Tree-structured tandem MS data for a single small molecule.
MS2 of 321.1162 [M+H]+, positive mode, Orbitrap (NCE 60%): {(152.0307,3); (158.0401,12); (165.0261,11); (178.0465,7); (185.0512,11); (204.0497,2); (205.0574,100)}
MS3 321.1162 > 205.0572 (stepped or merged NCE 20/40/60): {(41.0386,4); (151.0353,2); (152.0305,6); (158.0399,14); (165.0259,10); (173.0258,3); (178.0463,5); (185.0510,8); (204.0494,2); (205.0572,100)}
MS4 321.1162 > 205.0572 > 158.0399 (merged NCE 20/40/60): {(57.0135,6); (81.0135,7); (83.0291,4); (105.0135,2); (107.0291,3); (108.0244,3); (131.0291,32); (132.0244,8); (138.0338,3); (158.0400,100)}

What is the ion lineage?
C15H15F2N4O2+ -(C4H8N2O2)-> C11H7F2N2+ -(CH2FN)-> C10H5FN+
1. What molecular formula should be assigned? C15H14F2N4O2
2. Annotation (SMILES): COC1CC(c2nnc(C)o2)N(c2c(F)cc(C#N)cc2F)C1
